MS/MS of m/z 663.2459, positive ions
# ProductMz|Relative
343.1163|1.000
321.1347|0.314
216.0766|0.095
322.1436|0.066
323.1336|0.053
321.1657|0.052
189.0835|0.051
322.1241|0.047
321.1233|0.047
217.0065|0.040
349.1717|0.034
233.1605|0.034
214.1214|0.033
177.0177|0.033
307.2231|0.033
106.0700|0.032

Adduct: [2M+Na]+
Formula: C18H16N4O2
Fragments: 343.1163 C18H16N4NaO2+, 216.0766 C11H10N3O2+
Rdbe: 13
Smiles: c1ccccc1N1CC(C(=O)Nc2ccc3c[nH]nc3c2)CC1=O
Instrument: Bruker timsTOF Pro 2
Collision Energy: 20/40/60 eV combined
Ccs: 254.5
